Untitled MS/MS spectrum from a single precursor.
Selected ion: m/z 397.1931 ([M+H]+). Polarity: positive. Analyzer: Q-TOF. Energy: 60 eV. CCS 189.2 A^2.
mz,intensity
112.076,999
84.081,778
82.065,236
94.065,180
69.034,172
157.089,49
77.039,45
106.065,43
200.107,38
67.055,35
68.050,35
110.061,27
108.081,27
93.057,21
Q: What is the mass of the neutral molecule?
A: 396.1849
Q: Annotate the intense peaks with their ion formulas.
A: 112.076 C6H10NO+; 94.065 C6H8N+; 84.081 C5H10N+; 82.065 C5H8N+; 69.034 C4H5O+
Q: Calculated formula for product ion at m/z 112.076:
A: C6H10NO+
Q: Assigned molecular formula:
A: C23H25FN2O3
Q: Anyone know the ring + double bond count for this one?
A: 12
Q: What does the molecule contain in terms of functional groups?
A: amide, benzene ring, piperidine, aryl fluoride
Q: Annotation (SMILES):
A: C1CN(C(=O)C2CC2)CCC1C(=O)Nc1cccc(COc2cccc(F)c2)c1
